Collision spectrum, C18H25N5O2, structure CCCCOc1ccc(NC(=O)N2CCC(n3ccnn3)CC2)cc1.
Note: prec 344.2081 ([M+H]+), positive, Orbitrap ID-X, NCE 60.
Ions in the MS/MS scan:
(97.039,100%) "C4H5N2O+"; (84.080,93%) "C5H10N+"; (56.049,53%) "C3H6N+"; (55.054,43%) "C4H7+"; (123.055,25%) "C6H7N2O+"; (67.054,16%) "C5H7+"; (42.034,10%) "C2H4N+"; (108.044,8%) "C6H6NO+"; (151.086,6%) "C8H11N2O+"; (82.065,5%) "C5H8N+"; (148.039,5%) "C8H6NO2+"; (85.039,3%) "C3H5N2O+"
